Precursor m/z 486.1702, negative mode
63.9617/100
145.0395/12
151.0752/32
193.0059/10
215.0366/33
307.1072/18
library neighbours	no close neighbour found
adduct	[M-H]-
formula	C24H29N3O6S
smiles	COc1cc(CS(=O)(=O)c2nc3ccccc3n2CC(=O)N2CC(C)OC(C)C2)cc(OC)c1
instrument	Orbitrap ID-X
collision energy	30% (normalized)
